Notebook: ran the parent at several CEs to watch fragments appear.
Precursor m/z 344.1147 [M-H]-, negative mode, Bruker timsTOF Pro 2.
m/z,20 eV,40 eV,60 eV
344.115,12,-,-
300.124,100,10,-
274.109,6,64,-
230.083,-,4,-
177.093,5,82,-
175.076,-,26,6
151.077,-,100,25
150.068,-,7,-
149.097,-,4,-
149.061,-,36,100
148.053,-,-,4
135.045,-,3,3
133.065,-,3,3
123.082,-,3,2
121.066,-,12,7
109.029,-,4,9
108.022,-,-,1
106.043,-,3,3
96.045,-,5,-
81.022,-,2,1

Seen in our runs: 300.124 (C17H18NO4-) tops the low-energy scan, 149.061 (C9H9O2-) tops the high-energy scan.
Question: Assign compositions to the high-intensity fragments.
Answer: 300.124 C17H18NO4-; 274.109 C15H16NO4-; 177.093 C11H13O2-; 175.076 C11H11O2-; 151.077 C9H11O2-; 149.061 C9H9O2-; 121.066 C8H9O-
Question: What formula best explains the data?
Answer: C18H19NO6
Question: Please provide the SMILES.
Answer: CC(C)(C(=O)NCc1ccc(C(=O)O)o1)c1ccc2c(c1)OCCO2
